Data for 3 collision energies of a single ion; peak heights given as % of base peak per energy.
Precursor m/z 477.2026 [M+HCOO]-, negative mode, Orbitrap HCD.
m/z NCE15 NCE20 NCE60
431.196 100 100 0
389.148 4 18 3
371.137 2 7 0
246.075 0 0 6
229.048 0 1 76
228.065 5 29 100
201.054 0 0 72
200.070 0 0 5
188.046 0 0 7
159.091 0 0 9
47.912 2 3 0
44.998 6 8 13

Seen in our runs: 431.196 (C26H27N2O4-) tops the low-energy scan, 228.065 (C13H10NO3-) tops the high-energy scan.
Q: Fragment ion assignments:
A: 431.196 C26H27N2O4-, 228.065 C13H10NO3-, 201.054 C12H9O3-
Q: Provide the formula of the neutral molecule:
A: C26H28N2O4
Q: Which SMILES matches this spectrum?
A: Cc1cc(=O)oc2cc(OC(C)C)c(CCC(=O)NCCc3c[nH]c4ccccc34)cc12
